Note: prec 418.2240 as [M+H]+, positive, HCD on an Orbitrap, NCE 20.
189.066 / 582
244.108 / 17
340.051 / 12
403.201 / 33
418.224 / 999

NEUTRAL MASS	417.2165
CANDIDATE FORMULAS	C24H27N5O2 (+0.6 ppm), C20H36Cl2F3N (-2.3 ppm), C12H31N7O9 (-3.8 ppm), C21H33F2NO3S (+4.3 ppm); 44 CHNOPSFCl formulas within 5 ppm
FORMULA	C24H27N5O2
GROUPS	amide, methoxy, benzene ring, imidazole, pyrazole
SMILES	COc1c2ccc(C(=O)N3CC(n4c(C(C)(C)C)nc5ccccc54)C3)cc2nn1C
